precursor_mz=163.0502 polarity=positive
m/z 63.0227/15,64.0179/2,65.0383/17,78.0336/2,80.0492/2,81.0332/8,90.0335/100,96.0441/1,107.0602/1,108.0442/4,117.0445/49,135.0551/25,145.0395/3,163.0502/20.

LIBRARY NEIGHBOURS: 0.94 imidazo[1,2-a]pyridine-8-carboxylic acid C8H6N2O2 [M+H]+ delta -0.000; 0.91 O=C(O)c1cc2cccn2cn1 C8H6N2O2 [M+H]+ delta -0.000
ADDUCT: [M+H]+
FORMULA: C8H6N2O2
FRAGMENTS: 135.0551 C7H7N2O+; 117.0445 C7H5N2+
SMILES: O=C(O)c1cn2ccccc2n1
INSTRUMENT: Orbitrap ID-X
COLLISION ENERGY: NCE 60%
